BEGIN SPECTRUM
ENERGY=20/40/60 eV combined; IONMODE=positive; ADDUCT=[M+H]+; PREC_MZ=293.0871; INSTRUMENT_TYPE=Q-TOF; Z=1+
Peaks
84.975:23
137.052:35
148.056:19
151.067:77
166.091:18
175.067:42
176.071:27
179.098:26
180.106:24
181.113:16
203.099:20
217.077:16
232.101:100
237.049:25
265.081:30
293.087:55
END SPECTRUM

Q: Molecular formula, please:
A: C13H13FN4OS
Q: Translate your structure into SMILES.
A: CN1CCCN(C(=O)c2csnn2)c2cc(F)ccc21
